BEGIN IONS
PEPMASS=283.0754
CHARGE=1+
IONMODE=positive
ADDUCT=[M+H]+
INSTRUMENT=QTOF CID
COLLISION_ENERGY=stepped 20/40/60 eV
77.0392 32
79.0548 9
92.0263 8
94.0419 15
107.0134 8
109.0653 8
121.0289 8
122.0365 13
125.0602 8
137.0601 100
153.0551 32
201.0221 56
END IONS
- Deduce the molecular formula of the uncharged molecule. C12H14N2O4S
- SMILES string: COc1ccc(S(=O)(=O)n2cnc(C)c2)cc1OC
